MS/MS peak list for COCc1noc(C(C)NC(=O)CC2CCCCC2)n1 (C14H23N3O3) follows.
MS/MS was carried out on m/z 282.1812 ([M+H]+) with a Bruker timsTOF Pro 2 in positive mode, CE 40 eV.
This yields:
69.0703 / 8
83.0852 / 7
87.0559 / 2
97.1013 / 100
125.0962 / 7
CCS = 168.9
